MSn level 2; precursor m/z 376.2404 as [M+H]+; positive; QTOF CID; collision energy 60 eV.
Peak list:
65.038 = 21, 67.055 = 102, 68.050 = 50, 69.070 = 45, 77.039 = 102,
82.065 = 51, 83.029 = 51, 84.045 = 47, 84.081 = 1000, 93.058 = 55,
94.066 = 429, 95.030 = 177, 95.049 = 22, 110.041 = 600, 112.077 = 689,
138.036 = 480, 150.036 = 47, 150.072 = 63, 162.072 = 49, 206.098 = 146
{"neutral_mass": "375.2322", "precursor_ion": "C21H31FN3O2+", "formula": "C21H30FN3O2", "groups": "amide, urea, benzene ring, piperidine, aryl fluoride", "smiles": "c1c(F)cccc1NC(=O)C1CCN(C(=O)NCC2CCC(C)CC2)CC1"}
